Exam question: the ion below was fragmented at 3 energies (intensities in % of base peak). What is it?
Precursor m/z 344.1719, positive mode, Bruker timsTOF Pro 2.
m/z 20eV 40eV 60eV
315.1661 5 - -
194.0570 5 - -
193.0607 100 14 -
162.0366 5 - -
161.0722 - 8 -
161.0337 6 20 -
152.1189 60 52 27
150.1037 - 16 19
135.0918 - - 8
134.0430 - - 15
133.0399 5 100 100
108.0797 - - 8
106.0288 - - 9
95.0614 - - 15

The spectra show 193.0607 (C9H9N2O3+) as the strongest signal at low energy, with 133.0399 (C7H5N2O+) taking its place at high energy.
Adduct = [M+H]+
Fragments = 193.0607 C9H9N2O3+; 161.0337 C8H5N2O2+; 152.1189 C8H14N3+; 150.1037 C8H12N3+; 133.0399 C7H5N2O+; 95.0614 C5H7N2+
Formula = C17H21N5O3
Smiles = COC(=O)Cc1cccc(NC(=O)N2CCC(c3c[nH]cn3)CC2)n1
Name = methyl 2-(6-{[4-(1H-imidazol-4-yl)piperidine-1-carbonyl]amino}pyridin-2-yl)acetate
